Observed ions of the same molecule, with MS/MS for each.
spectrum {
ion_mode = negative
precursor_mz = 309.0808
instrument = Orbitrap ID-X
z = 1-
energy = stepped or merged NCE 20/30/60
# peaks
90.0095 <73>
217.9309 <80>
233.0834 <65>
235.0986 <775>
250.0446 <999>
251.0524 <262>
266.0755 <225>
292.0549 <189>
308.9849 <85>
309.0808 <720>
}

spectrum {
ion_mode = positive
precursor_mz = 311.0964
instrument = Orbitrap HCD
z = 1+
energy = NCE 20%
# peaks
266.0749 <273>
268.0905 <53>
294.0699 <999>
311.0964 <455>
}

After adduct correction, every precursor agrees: 310.0881 from 309.0808 as [M-H]-, 310.0891 from 311.0964 as [M+H]+.
{"formula": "C16H14N4OS", "fragments": "from the [M+H]+ precursor, 294.0699 C16H12N3OS+; 268.0905 C15H14N3S+; 266.0749 C15H12N3S+", "smiles": "N#Cc1c(SCC(N)=O)nc2c(c1-c1cccnc1)CCC2", "name": "2-{[3-cyano-4-(3-pyridinyl)-6,7-dihydro-5H-cyclopenta[b]pyridin-2-yl]sulfanyl}acetamide"}
